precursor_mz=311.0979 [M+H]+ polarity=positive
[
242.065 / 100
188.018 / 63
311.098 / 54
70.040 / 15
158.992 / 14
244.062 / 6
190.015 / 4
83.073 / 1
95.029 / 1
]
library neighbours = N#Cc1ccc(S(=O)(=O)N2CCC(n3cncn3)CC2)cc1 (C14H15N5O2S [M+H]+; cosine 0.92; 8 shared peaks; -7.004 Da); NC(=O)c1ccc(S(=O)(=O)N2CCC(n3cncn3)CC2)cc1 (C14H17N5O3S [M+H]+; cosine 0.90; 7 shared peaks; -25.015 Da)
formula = C13H15FN4O2S
fragments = 242.065 C11H13FNO2S+, 188.018 C7H7FNO2S+, 158.992 C6H4FO2S+, 70.040 C2H4N3+
smiles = O=S(=O)(c1ccc(F)cc1)N1CCC(n2cncn2)CC1
name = 1-(4-fluorobenzenesulfonyl)-4-(1H-1,2,4-triazol-1-yl)piperidine
instrument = Bruker timsTOF Pro 2
collision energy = 20 eV
ccs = 165.3
